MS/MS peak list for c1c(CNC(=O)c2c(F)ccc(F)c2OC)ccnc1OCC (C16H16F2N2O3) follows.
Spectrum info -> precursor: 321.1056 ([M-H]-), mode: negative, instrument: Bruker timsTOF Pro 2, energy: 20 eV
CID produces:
73.0089   39 C6H-; 93.0158   172; 113.0201   999 C6H3F2-; 143.0309   855 C7H5F2O-
Collision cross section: 177.0
